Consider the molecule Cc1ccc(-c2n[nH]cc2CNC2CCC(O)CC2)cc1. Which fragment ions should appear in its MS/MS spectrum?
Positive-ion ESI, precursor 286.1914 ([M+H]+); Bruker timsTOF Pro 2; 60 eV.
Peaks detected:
<peaks>
91.054	1.000 = C7H7+
127.055	0.961
144.081	0.891
115.054	0.860
154.065	0.705 = C11H8N+
117.070	0.591
130.065	0.492
155.061	0.445 = C10H7N2+
143.073	0.435
171.092	0.300 = C11H11N2+
103.054	0.284
156.068	0.259 = C10H8N2+
142.066	0.185 = C10H8N+
129.058	0.180
128.049	0.180 = C9H6N+
77.039	0.178 = C6H5+
153.057	0.177 = C11H7N+
131.075	0.143
116.051	0.083
65.038	0.082 = C5H5+
</peaks>
CCS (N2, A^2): 169.5
